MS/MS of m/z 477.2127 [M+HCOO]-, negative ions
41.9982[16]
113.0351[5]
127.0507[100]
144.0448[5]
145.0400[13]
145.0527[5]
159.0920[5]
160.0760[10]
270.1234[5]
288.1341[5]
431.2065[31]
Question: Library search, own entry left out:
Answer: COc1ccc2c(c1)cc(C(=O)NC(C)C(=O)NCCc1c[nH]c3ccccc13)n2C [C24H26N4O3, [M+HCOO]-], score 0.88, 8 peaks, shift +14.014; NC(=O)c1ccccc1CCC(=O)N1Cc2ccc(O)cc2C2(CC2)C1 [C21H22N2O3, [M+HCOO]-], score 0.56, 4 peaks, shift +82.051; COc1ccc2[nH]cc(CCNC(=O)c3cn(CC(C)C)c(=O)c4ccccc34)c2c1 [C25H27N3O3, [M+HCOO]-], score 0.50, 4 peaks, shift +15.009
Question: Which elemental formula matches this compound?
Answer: C25H28N4O3
Question: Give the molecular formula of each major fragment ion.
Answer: 431.2065 C25H27N4O3-, 160.0760 C10H10NO-, 159.0920 C10H11N2-, 127.0507 C5H7N2O2-, 41.9982 CNO-
Question: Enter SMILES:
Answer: CCC(NC(=O)c1cc2cc(OC)ccc2n1C)C(=O)NCCc1c[nH]c2ccccc12
Question: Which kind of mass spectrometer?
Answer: Orbitrap ID-X, MSn scans merged into one pseudo-MS2
Question: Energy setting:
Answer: stepped or merged NCE 15/20/40/60
